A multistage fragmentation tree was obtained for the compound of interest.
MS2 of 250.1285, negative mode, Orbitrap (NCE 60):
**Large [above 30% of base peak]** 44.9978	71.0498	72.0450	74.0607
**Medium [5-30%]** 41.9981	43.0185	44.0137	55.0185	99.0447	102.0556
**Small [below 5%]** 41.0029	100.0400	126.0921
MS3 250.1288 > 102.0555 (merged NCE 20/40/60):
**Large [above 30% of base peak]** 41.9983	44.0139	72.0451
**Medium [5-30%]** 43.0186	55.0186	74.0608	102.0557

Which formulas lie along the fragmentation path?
C10H20NO6- -(C6H12O4)-> C4H8NO2-
- Which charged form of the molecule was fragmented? [M+HCOO]-
- Give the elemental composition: C9H19NO4
- Give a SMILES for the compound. CC(C)(CO)C(O)C(=O)NCCCO
